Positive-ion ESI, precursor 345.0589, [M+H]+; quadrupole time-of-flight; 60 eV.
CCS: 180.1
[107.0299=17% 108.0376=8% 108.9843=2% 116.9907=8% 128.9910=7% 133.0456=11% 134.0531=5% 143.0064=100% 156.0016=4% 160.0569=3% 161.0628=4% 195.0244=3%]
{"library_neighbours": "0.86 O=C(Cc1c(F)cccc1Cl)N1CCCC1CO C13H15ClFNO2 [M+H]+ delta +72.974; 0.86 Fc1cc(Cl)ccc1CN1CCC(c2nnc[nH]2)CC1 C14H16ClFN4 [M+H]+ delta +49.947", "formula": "C13H14ClFN4O2S", "smiles": "N(Cc1cn(Cc2ccc(Cl)c(F)c2)nn1)S(=O)(=O)C1CC1"}
